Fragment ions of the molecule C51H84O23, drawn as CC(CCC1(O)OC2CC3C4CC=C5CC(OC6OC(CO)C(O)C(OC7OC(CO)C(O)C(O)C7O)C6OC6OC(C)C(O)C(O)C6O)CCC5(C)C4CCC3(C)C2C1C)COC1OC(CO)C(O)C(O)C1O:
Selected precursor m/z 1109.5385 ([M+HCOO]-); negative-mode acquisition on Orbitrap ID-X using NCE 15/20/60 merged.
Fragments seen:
{59.0132, 36} C2H3O2-
{71.0132, 100} C3H3O2-
{73.0290, 30} C3H5O2-
{85.0288, 40}
{89.0238, 34} C3H5O3-
{101.0237, 55} C4H5O3-
{113.0238, 41} C5H5O3-
